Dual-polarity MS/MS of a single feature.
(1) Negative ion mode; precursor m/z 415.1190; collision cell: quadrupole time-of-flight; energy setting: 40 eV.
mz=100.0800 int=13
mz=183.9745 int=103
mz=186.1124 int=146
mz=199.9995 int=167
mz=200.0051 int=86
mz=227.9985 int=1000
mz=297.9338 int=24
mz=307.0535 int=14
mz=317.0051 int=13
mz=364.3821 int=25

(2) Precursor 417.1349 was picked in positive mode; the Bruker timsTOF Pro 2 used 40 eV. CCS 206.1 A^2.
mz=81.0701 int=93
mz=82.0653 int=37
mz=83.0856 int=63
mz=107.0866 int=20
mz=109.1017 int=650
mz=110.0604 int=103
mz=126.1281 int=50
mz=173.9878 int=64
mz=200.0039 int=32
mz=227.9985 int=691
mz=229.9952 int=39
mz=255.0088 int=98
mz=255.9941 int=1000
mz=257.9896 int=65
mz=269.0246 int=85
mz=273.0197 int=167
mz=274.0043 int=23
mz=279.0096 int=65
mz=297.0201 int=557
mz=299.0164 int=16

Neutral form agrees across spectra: 416.1263 from 415.1190 as [M-H]-; 416.1276 from 417.1349 as [M+H]+.
1. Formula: C19H26Cl2N2O4
2. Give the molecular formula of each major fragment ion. from the [M-H]- precursor, 227.9985 C10H8Cl2NO-; 200.0051 C9H8Cl2N-; 186.1124 C9H16NO3-; 183.9745 C8H4Cl2N-
3. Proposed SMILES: N1(c2ccc(Cl)c(Cl)c2)CCC(C(=O)NC(CO)CC(O)C(C)(C)C)C1=O
4. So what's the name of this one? 1-(3,4-dichlorophenyl)-N-(1,4-dihydroxy-5,5-dimethylhexan-2-yl)-2-oxopyrrolidine-3-carboxamide
